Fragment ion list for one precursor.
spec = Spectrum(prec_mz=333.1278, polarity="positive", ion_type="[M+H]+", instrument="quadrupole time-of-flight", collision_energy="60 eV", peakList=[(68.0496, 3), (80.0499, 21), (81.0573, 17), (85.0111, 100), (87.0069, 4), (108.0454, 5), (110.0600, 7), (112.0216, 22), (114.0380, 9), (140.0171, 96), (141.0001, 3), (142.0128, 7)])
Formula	C17H20N2O3S
Smiles	Cc1cc(NC(=O)C(C)(C)C)sc1C(=O)Nc1ccccc1O
